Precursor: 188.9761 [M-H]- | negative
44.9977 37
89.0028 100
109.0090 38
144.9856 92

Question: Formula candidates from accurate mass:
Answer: C7H4ClFO3 (+0.4 ppm), C6H4FO4P (+1.3 ppm), C5H6ClF3S (+1.5 ppm); 4 CHNOPSFCl formulas within 5 ppm
Question: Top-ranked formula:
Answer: C7H4ClFO3
Question: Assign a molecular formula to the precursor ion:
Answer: C7H3ClFO3-
Question: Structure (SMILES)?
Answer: O=C(O)c1cc(F)c(O)c(Cl)c1
Question: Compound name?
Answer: 3-chloro-5-fluoro-4-hydroxybenzoic acid
Question: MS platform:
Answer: Orbitrap ID-X
Question: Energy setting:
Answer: 60% (normalized)
